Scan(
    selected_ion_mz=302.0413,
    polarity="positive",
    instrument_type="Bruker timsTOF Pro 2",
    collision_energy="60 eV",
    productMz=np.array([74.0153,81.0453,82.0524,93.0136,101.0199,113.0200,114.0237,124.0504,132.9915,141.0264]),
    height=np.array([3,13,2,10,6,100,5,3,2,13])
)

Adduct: [M+H]+
Fragments: 113.0200 C6H3F2+, 93.0136 C6H2F+
Formula: C11H9F2N3O3S
Groups: aniline nitrogen; sulfonamide; benzene ring; aryl fluoride
Smiles: O=S(=O)(Nc1nnc(C2CC2)o1)c1cccc(F)c1F
